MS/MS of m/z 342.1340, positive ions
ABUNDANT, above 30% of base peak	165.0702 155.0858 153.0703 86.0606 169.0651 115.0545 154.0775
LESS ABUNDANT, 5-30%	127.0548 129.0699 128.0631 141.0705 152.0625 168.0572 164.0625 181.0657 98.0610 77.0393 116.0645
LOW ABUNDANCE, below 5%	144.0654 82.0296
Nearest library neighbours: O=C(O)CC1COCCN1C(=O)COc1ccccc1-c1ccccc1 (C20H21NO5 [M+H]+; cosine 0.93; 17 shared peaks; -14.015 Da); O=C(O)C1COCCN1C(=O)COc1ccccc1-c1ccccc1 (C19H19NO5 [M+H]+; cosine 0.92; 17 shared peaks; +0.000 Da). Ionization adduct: [M+H]+. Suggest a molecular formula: C19H19NO5. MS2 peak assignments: 165.0702 C13H9+; 155.0858 C12H11+; 153.0703 C12H9+. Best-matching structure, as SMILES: O=C(O)C1CN(C(=O)COc2ccccc2-c2ccccc2)CCO1. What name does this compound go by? 4-(2-{[1,1'-biphenyl]-2-yloxy}acetyl)morpholine-2-carboxylic acid. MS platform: Bruker timsTOF Pro 2. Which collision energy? 60 eV. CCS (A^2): 177.7.
